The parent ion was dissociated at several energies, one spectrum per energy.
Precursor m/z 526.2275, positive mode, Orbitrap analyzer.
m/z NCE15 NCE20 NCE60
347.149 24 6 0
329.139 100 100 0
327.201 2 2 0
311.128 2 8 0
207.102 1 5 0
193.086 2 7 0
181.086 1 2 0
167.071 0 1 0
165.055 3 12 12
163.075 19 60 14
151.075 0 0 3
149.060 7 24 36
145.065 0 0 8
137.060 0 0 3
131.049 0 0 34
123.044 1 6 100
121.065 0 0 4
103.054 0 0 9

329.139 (C19H21O5+) is most intense at low collision energy but is overtaken by 123.044 (C7H7O2+) at high collision energy.
Question: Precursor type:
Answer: [M+NH4]+
Question: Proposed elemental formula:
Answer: C25H32O11
Question: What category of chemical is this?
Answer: Diarylheptanoids / Linear diarylheptanoids
Question: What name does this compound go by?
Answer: Hirsutanonol5-O-glucoside
Question: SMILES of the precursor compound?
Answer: O=C(CCc1ccc(O)c(O)c1)CC(CCc1ccc(O)c(O)c1)OC1OC(CO)C(O)C(O)C1O
